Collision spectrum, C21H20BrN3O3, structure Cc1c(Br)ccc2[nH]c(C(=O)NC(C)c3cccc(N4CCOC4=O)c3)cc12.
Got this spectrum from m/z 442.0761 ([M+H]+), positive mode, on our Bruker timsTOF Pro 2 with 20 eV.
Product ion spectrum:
tall (above 30% of base peak)	190.0868 [C11H12NO2+]
medium (5-30%)	209.9922 [C9H9BrN+] 252.9975 [C10H10BrN2O+] 442.0765 [C21H21BrN3O3+]
CCS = 198.6
